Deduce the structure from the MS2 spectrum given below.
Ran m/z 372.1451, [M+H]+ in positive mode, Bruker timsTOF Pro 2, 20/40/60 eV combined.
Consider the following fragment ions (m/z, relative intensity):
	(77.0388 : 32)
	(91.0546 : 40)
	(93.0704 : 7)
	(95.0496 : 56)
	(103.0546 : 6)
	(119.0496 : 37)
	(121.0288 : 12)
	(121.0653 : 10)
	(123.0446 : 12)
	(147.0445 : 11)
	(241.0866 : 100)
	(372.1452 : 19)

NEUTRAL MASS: 371.1369
PRECURSOR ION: C20H22NO6+
FRAGMENTS: 241.0866 C15H13O3+, 119.0496 C8H7O+, 95.0496 C6H7O+, 91.0546 C7H7+, 77.0388 C6H5+
DIAGNOSTIC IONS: 77.0388 = phenyl
FORMULA: C20H21NO6
RDBE: 11
GROUPS: carboxylic acid; amide; benzene ring; morpholine
SMILES: O=C(O)C1CN(C(=O)c2ccccc2OCCOc2ccccc2)CCO1
